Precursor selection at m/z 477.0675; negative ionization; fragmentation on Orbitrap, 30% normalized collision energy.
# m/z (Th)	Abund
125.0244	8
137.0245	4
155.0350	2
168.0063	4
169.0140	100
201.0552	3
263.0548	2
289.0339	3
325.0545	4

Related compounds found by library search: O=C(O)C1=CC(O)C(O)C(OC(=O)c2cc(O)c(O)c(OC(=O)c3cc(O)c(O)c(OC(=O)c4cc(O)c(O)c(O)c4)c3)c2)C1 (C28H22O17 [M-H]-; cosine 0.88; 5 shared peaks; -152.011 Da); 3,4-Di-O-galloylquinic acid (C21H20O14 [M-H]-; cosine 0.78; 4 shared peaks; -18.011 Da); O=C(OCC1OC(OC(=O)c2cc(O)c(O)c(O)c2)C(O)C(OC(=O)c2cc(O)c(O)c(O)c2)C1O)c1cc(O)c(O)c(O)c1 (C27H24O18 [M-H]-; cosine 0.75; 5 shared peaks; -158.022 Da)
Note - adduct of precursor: [M-H]-
Give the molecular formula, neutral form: C21H18O13
Compound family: Benzoic acids and derivatives
What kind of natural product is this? Shikimates and Phenylpropanoids; Phenolic acids (C6-C1)
Annotation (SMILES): c1(O)cc(C(=O)OC2CC(C(=O)O)=CC(O)C2OC(=O)c2cc(O)c(O)c(O)c2)cc(O)c1O
Name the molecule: 3,4-Di-o-galloylshikimicacid
Has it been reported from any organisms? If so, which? Castanopsis sieboldii, Castanopsis cuspidata
